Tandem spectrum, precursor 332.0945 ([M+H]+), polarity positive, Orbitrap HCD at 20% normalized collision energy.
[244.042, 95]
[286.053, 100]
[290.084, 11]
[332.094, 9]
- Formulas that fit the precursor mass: C17H17NO4S (-1.8 ppm), C11H16F3NO7 (-2.0 ppm), C15H11F2N5O2 (-2.6 ppm), C8H16F3N7S2 (+3.5 ppm); 36 CHNOPSFCl formulas within 5 ppm
- Proposed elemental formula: C17H17NO4S
- Note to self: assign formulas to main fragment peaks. 290.084 C15H16NO3S+, 286.053 C15H12NO3S+, 244.042 C13H10NO2S+
- Which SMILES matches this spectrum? c1(-c2ccccc2)c(C(C)=O)sc(NC(C)=O)c1C(=O)OCC
